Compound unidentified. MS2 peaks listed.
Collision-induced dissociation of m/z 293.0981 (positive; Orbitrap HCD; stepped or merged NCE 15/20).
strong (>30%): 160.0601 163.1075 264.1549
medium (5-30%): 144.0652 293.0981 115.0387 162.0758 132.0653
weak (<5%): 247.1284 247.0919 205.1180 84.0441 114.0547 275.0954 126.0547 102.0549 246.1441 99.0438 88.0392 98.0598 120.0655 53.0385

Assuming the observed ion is [M+H]+, M is 293.0981 - 1.0073 = 292.0908 Da.
Got 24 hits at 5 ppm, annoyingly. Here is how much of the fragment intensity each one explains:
C10H16N2O8 +0.5 ppm, 87%
C11H20N2O3S2 -2.4 ppm, 42%
C9H14F2N6OS -3.3 ppm, 54%
C11H12N6O4 -4.0 ppm, 72%
C10H16N2O8 accounts for m/z 163.1075 as C6H15N2O3+, something the runner-up C11H12N6O4 cannot do.
We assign C10H16N2O8, which fits the MS/MS peaks best (+0.5 ppm; RDBE = 4).
The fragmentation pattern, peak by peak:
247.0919 C9H15N2O6+, loss of formic acid (or H2O + CO) (CH2O2)
163.1075 C6H15N2O3+, loss of C4H2O5
162.0758 C6H12NO4+, loss of C4H5NO4
160.0601 C6H10NO4+, loss of C4H7NO4
144.0652 C6H10NO3+, loss of C4H7NO5
132.0653 C5H10NO3+, loss of C5H7NO5
115.0387 C5H7O3+, loss of C5H10N2O5
The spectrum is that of EDTA, C10H16N2O8, SMILES C(C(=O)O)N(CCN(CC(=O)O)CC(=O)O)CC(=O)O.
Biosynthetic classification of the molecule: Amino acids and Peptides > Small peptides
Reported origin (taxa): Perilla frutescens, Microcystis aeruginosa
